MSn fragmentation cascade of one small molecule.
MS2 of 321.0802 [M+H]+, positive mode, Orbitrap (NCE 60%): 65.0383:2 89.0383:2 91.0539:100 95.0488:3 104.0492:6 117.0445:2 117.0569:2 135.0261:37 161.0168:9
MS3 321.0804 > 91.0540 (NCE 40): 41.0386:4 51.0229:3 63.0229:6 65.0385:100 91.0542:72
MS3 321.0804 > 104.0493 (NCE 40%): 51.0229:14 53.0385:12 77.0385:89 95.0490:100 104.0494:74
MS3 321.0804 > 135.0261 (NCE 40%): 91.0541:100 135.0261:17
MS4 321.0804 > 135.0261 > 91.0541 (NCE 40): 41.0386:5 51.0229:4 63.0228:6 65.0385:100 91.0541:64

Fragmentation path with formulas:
C17H13N4OS+ -(C10H6N4OS)-> C7H7+
formula: C17H12N4OS
smiles: O=c1c(-c2ccccc2)nnc2sc(Cc3ccccc3)nn12
